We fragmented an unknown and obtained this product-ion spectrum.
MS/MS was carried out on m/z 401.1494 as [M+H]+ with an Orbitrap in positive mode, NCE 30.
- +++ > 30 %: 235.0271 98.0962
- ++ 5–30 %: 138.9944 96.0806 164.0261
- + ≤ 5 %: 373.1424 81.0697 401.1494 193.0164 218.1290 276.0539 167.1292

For [M+H]+ the neutral molecule weighs 401.1494 - 1.0073 = 400.1421.
Elemental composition C19H21ClN6O2 (+1.7 ppm, RDBE 12), picked from 78 formulas within 5 ppm.
Fragments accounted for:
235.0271 C11H8ClN2O2+, loss of C8H14N4
98.0962 C6H12N+, loss of C13H10ClN5O2
96.0806 C6H10N+, loss of C13H12ClN5O2
Fragment-to-structure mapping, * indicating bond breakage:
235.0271 *C(=O)CCc1nnc(-c2ccc(Cl)cc2)o1
98.0962 *CC1CCN(*)CC1
96.0806 *CC1CCN(*)CC1
These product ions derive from O=C(CCc1nnc(-c2ccc(Cl)cc2)o1)N1CCC(Cn2ccnn2)CC1, molecular formula C19H21ClN6O2.
